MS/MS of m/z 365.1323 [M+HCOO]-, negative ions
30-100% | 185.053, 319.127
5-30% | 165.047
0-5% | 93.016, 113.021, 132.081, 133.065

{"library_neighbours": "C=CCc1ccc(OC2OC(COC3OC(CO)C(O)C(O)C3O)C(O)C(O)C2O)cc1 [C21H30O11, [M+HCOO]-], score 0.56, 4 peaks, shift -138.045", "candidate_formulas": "C12H24N4O2S2 (+0.1 ppm), C17H18F2N2O2 (+1.4 ppm), C15H17F5N2 (+9.1 ppm), C12H16F4N6 (-9.9 ppm); 47 CHNOPSFCl formulas within 10 ppm", "formula": "C17H18F2N2O2", "fragments": "319.127 C17H17F2N2O2-, 185.053 C8H7F2N2O-, 165.047 C8H6FN2O-", "neutral_losses": "CH2O2 (formic acid from the adduct) to 319.127", "rdbe": "9", "smiles": "O=C(NCc1cc(F)ccc1F)NC(CO)Cc1ccccc1", "instrument": "Bruker timsTOF Pro 2", "collision_energy": "20/40/60 eV combined", "ccs": "187.0"}
